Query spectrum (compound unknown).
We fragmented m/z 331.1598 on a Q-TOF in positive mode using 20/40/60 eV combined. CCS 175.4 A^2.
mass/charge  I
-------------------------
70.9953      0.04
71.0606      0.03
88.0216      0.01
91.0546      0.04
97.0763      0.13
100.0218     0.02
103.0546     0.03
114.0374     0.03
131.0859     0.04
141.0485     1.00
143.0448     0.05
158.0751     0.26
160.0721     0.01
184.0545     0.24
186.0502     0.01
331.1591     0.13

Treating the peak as [M+H]+ leaves a neutral of 331.1598 - 1.0073 = 330.1525 Da.
Of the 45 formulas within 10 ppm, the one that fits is C17H22N4OS (+3.3 ppm, RDBE 9).
Subformula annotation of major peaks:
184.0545 C7H10N3OS+, loss of C10H13N
158.0751 C6H12N3S+, loss of C11H11NO
141.0485 C6H9N2S+, loss of C11H14N2O
131.0859 C10H11+, loss of C7H12N4OS
103.0546 C8H7+, loss of C9H16N4OS
97.0763 C5H9N2+, loss of C12H14N2OS
91.0546 C7H7+, loss of C10H16N4OS
71.0606 C3H7N2+, loss of C14H16N2OS
Product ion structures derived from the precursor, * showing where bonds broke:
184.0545 *C(=O)NCc1csc(N(C)C)n1
158.0751 *NCc1csc(N(C)C)n1
141.0485 *Cc1csc(N(C)C)n1
131.0859 *CC1(c2ccccc2)CC1
Annotation: CN(C)c1nc(CNC(=O)NCC2(c3ccccc3)CC2)cs1, C17H22N4OS
